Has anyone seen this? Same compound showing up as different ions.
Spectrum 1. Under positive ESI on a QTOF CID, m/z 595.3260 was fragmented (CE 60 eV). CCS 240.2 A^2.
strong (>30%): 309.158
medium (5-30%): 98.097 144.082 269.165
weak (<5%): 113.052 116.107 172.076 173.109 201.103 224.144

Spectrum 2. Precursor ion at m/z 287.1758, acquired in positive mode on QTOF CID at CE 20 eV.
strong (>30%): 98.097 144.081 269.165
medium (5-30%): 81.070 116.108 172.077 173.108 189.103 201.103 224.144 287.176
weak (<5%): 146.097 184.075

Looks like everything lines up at 286.1684 from 595.3260 as [2M+Na]+, 286.1685 from 287.1758 as [M+H]+ neutral.
Anyone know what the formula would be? C17H22N2O2
Label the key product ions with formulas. from the [M+H]+ precursor, 269.165 C17H21N2O+, 201.103 C12H13N2O+, 189.103 C11H13N2O+, 144.081 C10H10N+, 98.097 C6H12N+
Structure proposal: Cc1ccc2c(CC(=O)NCC3CCCC3O)c[nH]c2c1
